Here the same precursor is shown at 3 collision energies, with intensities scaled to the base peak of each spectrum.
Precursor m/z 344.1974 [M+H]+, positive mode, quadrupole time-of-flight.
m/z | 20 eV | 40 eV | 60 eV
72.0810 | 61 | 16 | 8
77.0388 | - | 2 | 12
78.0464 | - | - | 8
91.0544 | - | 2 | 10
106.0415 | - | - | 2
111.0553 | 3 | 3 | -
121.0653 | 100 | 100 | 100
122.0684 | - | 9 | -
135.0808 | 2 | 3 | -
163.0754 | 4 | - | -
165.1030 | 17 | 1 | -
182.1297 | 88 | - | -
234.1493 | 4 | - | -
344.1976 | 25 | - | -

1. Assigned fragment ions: 182.1297 C9H16N3O+, 165.1030 C9H13N2O+, 121.0653 C8H9O+, 91.0544 C7H7+, 77.0388 C6H5+, 72.0810 C4H10N+
2. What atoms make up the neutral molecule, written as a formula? C19H25N3O3
3. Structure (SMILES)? COc1ccc(CCC(=O)NC(c2nc(C3CC3)no2)C(C)C)cc1
